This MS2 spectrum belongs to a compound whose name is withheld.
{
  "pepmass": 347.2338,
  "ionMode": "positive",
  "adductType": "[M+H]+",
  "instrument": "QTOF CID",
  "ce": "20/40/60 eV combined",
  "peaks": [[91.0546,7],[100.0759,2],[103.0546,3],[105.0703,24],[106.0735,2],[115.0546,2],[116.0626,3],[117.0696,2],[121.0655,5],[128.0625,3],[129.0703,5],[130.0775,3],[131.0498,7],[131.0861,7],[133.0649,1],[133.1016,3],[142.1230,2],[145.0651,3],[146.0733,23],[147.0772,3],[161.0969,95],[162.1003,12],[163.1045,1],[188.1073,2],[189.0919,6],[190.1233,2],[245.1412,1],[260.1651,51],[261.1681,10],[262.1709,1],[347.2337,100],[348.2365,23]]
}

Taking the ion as [M+H]+, the neutral mass is 347.2338 - 1.0073 = 346.2265 Da.
Neutral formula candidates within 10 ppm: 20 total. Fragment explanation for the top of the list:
C20H30N2O3 +2.5 ppm, 87%
C14H31N6O2P +5.5 ppm, 39%
C13H27FN8O2 +7.0 ppm, 41%
C25H30O -9.1 ppm, 61%
C17H32ClFN4 -9.9 ppm, 47%
C25H30O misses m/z 260.1651; C20H30N2O3 gets it as C16H22NO2+.
C20H30N2O3 is favoured by the fragmentation data (+2.5 ppm; RDBE 7).
Which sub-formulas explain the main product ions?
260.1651 C16H22NO2+, loss of morpholine (C4H9NO)
161.0969 C11H13O+, loss of C9H18N2O2
146.0733 C10H10O+, loss of C10H21N2O2
131.0861 C10H11+, loss of C10H20N2O3
131.0498 C9H7O+, loss of C11H24N2O2
105.0703 C8H9+, loss of C12H22N2O3
91.0546 C7H7+, loss of C13H24N2O3
Assign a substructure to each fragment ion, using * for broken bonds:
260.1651 *CC(C)CNC(=O)C1(c2ccc(C)c(OC)c2)CC1
161.0969 *C1(c2ccc(C)c(OC)c2)CC1
131.0861 *c1cc(C2(*)CC2)ccc1C
91.0546 *c1ccc(C)c(*)c1
This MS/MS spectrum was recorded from COc1cc(C2(C(=O)NCC(C)CN3CCOCC3)CC2)ccc1C, which has the formula C20H30N2O3.
